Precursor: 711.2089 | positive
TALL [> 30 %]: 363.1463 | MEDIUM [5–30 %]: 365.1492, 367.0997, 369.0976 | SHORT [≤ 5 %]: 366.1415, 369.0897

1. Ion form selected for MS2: [2M+Na]+
2. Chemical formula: C16H19ClF2N2O2
3. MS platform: Bruker timsTOF Pro 2
4. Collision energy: stepped 20/40/60 eV
5. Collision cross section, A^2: 260.6
